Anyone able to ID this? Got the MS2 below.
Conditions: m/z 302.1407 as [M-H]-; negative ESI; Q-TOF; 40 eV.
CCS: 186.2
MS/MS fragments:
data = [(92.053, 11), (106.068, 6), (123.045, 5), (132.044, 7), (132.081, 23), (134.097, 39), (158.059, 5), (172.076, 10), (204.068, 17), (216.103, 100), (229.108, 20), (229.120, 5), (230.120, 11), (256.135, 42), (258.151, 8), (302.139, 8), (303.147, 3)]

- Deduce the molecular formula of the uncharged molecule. C17H21NO4
- Tentative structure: C1(C(=O)Nc2ccc(CC(C)C(=O)O)cc2)CC2CCC1O2
- Proposed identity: 2-methyl-3-(4-{7-oxabicyclo[2.2.1]heptane-2-amido}phenyl)propanoic acid
